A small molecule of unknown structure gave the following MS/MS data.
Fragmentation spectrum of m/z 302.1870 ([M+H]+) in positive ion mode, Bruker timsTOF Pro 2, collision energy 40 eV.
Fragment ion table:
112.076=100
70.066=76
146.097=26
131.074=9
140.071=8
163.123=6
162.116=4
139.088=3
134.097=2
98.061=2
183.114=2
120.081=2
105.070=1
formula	C17H23N3O2
groups	amide, aniline nitrogen, benzene ring, pyrrolidine
smiles	CC(=O)N1CCCC1C(=O)N1CCN(C)c2ccccc2C1
